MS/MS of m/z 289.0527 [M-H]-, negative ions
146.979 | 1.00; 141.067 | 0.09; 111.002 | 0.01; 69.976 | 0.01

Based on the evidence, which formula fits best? C10H15ClN4O2S. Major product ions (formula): 146.979 C4H4ClN2S-, 141.067 C6H9N2O2-. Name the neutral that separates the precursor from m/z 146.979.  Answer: C6H10N2O2. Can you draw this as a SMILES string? Cc1nsc(NC(=O)NCC(C)(C)C(N)=O)c1Cl. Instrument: Bruker timsTOF Pro 2. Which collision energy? 20/40/60 eV combined. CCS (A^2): 231.7.
